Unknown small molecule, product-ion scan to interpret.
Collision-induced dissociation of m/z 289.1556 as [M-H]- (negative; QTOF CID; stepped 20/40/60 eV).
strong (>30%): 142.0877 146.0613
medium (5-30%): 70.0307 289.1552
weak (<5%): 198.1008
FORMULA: C16H22N2O3
NAME: 2-[2-(cyclopropylmethoxy)propanamido]-3-phenylpropanamide
SMILES: CC(OCC1CC1)C(=O)NC(Cc1ccccc1)C(N)=O
